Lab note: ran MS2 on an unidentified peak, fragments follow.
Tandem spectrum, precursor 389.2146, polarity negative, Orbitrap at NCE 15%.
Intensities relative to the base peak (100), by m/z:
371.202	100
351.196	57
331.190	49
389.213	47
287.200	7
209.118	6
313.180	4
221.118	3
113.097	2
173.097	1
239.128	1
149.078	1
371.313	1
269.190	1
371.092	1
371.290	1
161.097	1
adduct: [M-H]-
neutral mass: 390.2218
precursor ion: C20H31F2O5-
fragments: 313.180 C20H25O3-; 221.118 C13H17O3-; 209.118 C12H17O3-
formula: C20H32F2O5
rdbe: 4
class: Lipids and lipid-like molecules > Fatty Acyls > Eicosanoids
groups: carboxylic acid; ketone; alcohol
name: Lubiprostone
smiles: CCCCC(F)(F)C1(O)CCC2C(CC(=O)C2CCCCCCC(=O)O)O1
